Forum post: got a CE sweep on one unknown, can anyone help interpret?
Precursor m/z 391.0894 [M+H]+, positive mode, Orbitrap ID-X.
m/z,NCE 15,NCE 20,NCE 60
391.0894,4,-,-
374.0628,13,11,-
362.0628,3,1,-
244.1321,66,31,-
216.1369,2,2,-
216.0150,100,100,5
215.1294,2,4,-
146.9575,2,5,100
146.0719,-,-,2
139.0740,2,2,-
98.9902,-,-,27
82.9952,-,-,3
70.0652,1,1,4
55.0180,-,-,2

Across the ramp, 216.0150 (C8H10NO2S2+) is the base peak at the low end and 146.9575 (C4H3O2S2+) at the high end.
Product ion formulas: 374.0628 C17H16N3O3S2+, 216.0150 C8H10NO2S2+, 146.9575 C4H3O2S2+. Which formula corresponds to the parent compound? C17H18N4O3S2. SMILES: NCc1ccc(-c2noc(C3CCCN3S(=O)(=O)c3cccs3)n2)cc1.
